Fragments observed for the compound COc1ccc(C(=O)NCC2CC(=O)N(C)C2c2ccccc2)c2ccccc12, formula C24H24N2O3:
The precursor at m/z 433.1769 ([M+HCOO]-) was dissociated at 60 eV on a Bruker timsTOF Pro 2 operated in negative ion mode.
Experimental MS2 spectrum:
198.056:98[C12H8NO2-] 170.038:3[C11H6O2-] 157.066:9[C11H9O-] 142.042:100[C10H6O-]
CCS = 206.7
